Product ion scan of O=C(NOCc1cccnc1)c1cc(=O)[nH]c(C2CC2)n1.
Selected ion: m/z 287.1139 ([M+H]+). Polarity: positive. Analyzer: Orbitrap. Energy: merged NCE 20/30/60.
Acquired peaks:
93.0570 (100) "C6H7N+";
92.0492 (40) "C6H6N+";
287.1144 (34) "C14H15N4O3+";
181.0610 (12);
65.0383 (10);
107.0603 (9) "C6H7N2+";
68.0492 (5);
108.0442 (4) "C6H6NO+";
110.0598 (4) "C6H8NO+";
67.0413 (3);
66.0461 (2);
135.0551 (2) "C7H7N2O+"
